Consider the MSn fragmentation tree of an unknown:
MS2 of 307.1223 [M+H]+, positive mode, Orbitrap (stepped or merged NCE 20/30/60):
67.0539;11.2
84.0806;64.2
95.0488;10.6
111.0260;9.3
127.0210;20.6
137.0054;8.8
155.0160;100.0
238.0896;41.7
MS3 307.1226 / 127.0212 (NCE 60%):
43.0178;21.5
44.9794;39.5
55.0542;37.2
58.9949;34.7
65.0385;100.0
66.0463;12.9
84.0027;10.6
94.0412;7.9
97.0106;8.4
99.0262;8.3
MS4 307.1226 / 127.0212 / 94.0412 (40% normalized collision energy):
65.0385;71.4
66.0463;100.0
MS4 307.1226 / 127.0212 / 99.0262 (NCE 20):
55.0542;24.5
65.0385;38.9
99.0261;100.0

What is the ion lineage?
C14H19N4O2S+, minus C8H12N4O gives C6H7OS+, minus HS gives C6H6O+
C14H19N4O2S+, minus C8H12N4O gives C6H7OS+, minus CO gives C5H7S+
- What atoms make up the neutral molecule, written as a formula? C14H18N4O2S
- Candidate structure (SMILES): Cc1sc(C(=O)O)cc1CN1CCCC(n2cncn2)C1
